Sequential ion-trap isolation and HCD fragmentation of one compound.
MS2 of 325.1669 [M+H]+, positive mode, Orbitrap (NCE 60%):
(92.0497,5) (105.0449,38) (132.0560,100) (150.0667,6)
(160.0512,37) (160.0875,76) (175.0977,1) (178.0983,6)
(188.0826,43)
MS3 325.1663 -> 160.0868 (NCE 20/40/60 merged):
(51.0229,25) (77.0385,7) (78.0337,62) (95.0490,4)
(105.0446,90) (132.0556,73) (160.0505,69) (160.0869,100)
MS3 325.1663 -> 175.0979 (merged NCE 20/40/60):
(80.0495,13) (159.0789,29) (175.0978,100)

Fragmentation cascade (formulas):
C18H21N4O2+ -(C9H11NO2)-> C9H10N3+
C18H21N4O2+ -(C9H10O2)-> C9H11N4+
Which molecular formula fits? C18H20N4O2. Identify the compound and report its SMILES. c1(OCC)cccc(NC(=O)c2cc3cnn(CC)c3nc2C)c1.
